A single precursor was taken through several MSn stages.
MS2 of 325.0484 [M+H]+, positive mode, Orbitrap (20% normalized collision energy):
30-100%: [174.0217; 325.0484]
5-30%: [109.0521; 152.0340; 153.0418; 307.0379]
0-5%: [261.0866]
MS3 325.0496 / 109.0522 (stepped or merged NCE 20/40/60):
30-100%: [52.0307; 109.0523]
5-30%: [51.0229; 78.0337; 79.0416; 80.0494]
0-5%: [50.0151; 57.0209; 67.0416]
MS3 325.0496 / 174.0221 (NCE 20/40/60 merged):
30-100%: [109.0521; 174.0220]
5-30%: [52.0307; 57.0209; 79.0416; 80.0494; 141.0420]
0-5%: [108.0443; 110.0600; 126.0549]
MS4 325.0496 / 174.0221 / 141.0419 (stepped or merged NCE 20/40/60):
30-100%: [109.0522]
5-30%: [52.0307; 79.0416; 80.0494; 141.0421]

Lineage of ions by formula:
C13H13N2O6S+, minus C7H6NO5S gives C6H7NO+
C13H13N2O6S+, minus C7H5NO3 gives C6H8NO3S+, minus HS gives C6H7NO3+
Which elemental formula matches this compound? C13H12N2O6S
Structure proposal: COc1cncc(S(=O)(=O)Nc2ccc(C(=O)O)cc2O)c1
